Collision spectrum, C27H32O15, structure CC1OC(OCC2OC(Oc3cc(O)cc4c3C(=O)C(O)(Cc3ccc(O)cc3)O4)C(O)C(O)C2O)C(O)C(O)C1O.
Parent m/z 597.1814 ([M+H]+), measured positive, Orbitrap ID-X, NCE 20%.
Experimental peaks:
0-5% at m/z 71.049 [C4H7O+].
5-30% at m/z 85.028 [C4H5O2+]	129.055 [C6H9O3+]	147.065 [C6H11O4+]	243.065 [C14H11O4+].
30-100% at m/z 271.060 [C15H11O5+]	289.071 [C15H13O6+].
